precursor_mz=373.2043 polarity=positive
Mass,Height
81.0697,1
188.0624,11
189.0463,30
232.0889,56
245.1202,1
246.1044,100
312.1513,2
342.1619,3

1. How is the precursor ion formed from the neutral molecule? [M+H]+
2. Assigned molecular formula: C20H25FN4O2
3. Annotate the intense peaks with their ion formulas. 342.1619 C19H21FN3O2+, 246.1044 C13H13FN3O+, 232.0889 C12H11FN3O+, 189.0463 C10H6FN2O+, 188.0624 C10H7FN3+
4. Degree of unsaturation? 10
5. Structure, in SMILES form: CN1CCN(C(=O)c2ccn(-c3ccc(F)cc3)n2)CCC12CCOCC2
6. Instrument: Bruker timsTOF Pro 2
7. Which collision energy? 40 eV
8. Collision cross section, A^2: 186.4
